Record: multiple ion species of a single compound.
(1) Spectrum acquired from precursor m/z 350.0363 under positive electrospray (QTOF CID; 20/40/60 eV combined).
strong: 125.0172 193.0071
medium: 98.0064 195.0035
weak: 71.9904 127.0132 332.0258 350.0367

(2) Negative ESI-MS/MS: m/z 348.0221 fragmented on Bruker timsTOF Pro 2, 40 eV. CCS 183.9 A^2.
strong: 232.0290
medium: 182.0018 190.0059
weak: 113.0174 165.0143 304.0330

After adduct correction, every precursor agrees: 349.0290 from 350.0363 as [M+H]+; 349.0294 from 348.0221 as [M-H]-.
Q: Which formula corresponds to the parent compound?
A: C15H12ClN3O3S
Q: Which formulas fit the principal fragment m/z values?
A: from the [M+H]+ precursor, 193.0071 C8H5N2O2S+, 125.0172 C5H5N2S+
Q: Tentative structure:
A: Cc1cn2c(=O)c(C(=O)Nc3cc(Cl)cc(C)c3O)cnc2s1
Q: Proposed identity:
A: N-(5-chloro-2-hydroxy-3-methylphenyl)-2-methyl-5-oxo-5H-[1,3]thiazolo[3,2-a]pyrimidine-6-carboxamide
